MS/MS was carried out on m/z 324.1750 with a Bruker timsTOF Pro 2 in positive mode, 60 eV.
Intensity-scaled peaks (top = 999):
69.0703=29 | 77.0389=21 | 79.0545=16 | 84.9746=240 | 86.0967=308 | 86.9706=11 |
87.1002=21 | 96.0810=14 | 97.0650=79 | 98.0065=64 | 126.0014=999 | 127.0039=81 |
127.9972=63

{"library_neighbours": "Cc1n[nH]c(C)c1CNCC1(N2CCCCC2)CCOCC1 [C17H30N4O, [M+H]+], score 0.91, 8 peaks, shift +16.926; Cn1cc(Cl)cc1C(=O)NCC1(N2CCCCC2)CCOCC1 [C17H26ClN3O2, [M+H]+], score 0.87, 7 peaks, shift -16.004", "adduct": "[M+H]+", "neutral_mass": "323.1667", "formula": "C16H25N3O2S", "fragments": "126.0014 C5H4NOS+; 98.0065 C4H4NS+; 97.0650 C6H9O+; 86.0967 C5H12N+", "smiles": "Cc1nscc1C(=O)NCC1(N2CCCCC2)CCOCC1"}
